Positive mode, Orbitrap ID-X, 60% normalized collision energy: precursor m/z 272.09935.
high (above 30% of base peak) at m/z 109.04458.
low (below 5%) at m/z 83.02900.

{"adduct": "[M+H]+", "neutral_mass": "271.0921", "precursor_ion": "C15H12F2N3+", "diagnostic_ions": "109.04458 = fluorobenzyl", "formula": "C15H11F2N3", "rdbe": "11", "smiles": "Fc1ccc(CNc2ncnc3ccc(F)cc23)cc1", "name": "Spautin-1"}
